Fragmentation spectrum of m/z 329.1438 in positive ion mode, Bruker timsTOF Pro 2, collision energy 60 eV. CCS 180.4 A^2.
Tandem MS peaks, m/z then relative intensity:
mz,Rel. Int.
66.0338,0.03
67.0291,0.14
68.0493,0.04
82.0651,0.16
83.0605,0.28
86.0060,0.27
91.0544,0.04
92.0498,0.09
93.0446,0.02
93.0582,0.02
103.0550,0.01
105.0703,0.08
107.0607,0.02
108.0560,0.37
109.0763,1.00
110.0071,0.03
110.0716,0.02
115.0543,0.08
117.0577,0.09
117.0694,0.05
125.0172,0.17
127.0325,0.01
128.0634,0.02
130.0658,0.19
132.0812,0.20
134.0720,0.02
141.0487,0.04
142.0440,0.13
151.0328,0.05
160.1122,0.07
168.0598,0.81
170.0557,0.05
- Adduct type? [M+H]+
- Monoisotopic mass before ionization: 328.1358
- Calculated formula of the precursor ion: C17H21N4OS+
- Key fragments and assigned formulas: 168.0598 C7H10N3S+, 142.0440 C5H8N3S+, 132.0812 C9H10N+, 130.0658 C9H8N+, 125.0172 C5H5N2S+, 108.0560 C5H6N3+, 86.0060 C3H4NS+, 82.0651 C5H8N+
- Annotation, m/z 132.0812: C9H10N+
- m/z 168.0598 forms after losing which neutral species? C10H11NO
- Identify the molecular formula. C17H20N4OS
- Note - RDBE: 10
- Predicted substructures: amide, aniline nitrogen, thioether, benzene ring, pyrimidine
- SMILES: Cc1cc(N)nc(SC(C)C(=O)N2CCc3ccccc3C2)n1
